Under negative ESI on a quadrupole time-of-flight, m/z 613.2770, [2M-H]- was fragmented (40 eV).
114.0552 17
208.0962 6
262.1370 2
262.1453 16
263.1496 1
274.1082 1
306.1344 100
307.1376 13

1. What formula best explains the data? C16H21NO5
2. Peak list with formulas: 306.1344 C16H20NO5-, 262.1453 C15H20NO3-, 208.0962 C11H14NO3-, 114.0552 C5H8NO2-
3. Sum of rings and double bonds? 7
4. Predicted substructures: carboxylic acid; amide; methoxy; benzene ring; pyrrolidine
5. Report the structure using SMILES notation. C(CC(=O)N1CCC(C(=O)O)C1)c1cc(OC)cc(OC)c1
